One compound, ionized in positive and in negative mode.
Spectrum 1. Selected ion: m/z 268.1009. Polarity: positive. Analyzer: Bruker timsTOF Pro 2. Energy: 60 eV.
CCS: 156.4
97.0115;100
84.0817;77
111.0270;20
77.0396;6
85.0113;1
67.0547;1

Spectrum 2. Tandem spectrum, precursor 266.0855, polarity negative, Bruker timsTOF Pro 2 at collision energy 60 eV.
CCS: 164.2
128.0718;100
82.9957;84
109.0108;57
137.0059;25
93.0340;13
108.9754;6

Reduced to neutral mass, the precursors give 267.0936 from 268.1009 as [M+H]+, 267.0928 from 266.0855 as [M-H]-.
formula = C13H17NO3S
fragments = from the [M+H]+ precursor, 111.0270 C6H7S+, 97.0115 C5H5S+, 84.0817 C5H10N+, 77.0396 C6H5+
smiles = O=C(O)C1CCCCN1C(=O)CCc1ccsc1
